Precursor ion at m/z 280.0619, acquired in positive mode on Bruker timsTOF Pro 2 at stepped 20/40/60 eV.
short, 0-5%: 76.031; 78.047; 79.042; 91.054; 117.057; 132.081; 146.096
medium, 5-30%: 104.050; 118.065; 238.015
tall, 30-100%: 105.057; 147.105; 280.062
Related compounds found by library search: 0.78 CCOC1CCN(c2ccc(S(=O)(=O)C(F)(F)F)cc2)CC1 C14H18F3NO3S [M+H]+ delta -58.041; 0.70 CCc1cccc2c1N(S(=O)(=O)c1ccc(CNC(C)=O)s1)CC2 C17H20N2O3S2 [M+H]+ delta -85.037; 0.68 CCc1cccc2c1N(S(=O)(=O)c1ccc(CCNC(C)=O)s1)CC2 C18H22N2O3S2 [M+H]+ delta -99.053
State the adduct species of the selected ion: [M+H]+
Elemental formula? C11H12F3NO2S
Suggested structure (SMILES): O=S(=O)(c1ccc(N2CCCC2)cc1)C(F)(F)F
